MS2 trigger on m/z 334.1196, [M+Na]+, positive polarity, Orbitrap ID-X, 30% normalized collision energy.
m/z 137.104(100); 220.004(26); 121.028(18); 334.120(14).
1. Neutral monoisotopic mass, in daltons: 311.1304
2. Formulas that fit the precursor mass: C14H21N3O3S (+0.1 ppm), C13H23ClFNO4 (+1.3 ppm), C12H23FNO5P (+1.9 ppm), C22H17NO (-2.0 ppm), C14H19ClFN5 (-3.0 ppm); 15 CHNOPSFCl formulas within 5 ppm
3. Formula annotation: C14H21N3O3S
4. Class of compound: Benzenesulfonamides
5. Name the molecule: tolazamide
6. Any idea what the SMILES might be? Cc1ccc(S(=O)(=O)NC(=O)NN2CCCCCC2)cc1
